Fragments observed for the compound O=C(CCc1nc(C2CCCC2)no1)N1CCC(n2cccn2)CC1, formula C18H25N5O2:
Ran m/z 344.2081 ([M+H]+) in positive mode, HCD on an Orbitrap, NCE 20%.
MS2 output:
84.0806	7	C5H10N+
100.0391	6
125.0344	9	C5H5N2O2+
152.1180	29	C8H14N3+
165.0657	72	C8H9N2O2+
193.0970	37	C10H13N2O2+
234.1236	79	C12H16N3O2+
344.2073	100	C18H26N5O2+
